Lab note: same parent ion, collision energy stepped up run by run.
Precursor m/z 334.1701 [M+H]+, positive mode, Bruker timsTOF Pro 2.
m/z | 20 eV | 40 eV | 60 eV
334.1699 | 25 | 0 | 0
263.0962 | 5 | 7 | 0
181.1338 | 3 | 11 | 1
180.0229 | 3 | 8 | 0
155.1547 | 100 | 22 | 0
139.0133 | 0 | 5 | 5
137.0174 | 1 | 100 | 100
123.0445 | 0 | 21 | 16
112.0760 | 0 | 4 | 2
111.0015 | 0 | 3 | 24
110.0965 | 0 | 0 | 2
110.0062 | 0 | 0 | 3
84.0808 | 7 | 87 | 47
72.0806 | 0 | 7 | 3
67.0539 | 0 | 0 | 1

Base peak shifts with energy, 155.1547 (C9H19N2+) first, then 137.0174 (C6H5N2S+) at the top of the ramp.
Question: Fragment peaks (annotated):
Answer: 181.1338 C10H17N2O+, 155.1547 C9H19N2+, 137.0174 C6H5N2S+, 84.0808 C5H10N+
Question: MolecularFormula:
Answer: C16H23N5OS
Question: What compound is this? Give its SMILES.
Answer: O=C(NCc1cn2ccsc2n1)N1CCCC1CN1CCCC1
Question: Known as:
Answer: N-({imidazo[2,1-b][1,3]thiazol-6-yl}methyl)-2-[(pyrrolidin-1-yl)methyl]pyrrolidine-1-carboxamide
